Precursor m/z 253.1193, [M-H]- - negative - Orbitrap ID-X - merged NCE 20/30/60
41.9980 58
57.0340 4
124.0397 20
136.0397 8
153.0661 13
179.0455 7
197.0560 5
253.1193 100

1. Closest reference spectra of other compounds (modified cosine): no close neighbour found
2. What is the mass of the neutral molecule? 254.1267
3. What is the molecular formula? C12H18N2O4
4. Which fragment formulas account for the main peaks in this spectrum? 179.0455 C8H7N2O3-; 153.0661 C7H9N2O2-; 136.0397 C7H6NO2-; 124.0397 C6H6NO2-; 41.9980 CNO-
5. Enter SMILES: CC(C)(C)OC(=O)N1CC2(CC(=O)CC(=O)N2)C1
